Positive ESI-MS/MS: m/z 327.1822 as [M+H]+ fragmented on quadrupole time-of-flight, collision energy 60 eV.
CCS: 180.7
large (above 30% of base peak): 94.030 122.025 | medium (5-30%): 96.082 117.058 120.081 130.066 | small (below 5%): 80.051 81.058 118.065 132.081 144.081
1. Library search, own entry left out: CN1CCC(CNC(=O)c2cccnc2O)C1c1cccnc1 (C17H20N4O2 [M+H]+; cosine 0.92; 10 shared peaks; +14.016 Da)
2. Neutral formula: C18H22N4O2
3. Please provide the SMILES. CN(CC1CCN(C)C1c1cccnc1)C(=O)c1ccc(O)nc1
